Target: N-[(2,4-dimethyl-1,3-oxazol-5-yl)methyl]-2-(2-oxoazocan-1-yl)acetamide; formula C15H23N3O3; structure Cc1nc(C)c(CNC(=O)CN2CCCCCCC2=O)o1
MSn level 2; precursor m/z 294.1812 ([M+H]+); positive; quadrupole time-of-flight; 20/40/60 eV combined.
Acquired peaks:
large, over 30% at m/z 168.1026 [C9H14NO2+],140.1078 [C8H14NO+],110.0610 [C6H8NO+].
medium, 5 to 30% at m/z 112.1127 [C7H14N+].
small, up to 5% at m/z 96.0815 [C6H10N+].
CCS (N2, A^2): 164.4
